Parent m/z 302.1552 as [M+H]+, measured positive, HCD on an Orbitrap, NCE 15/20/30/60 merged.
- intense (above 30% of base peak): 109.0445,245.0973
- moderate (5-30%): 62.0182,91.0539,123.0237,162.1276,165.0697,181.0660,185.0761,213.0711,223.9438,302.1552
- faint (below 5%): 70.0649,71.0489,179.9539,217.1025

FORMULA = C18H20FNO2
SMILES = c1ccc(OC)c(OCc2ccccc2F)c1CNC1CC1
NAME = N-{2-[(2-fluorobenzyl)oxy]-3-methoxybenzyl}cyclopropanamine
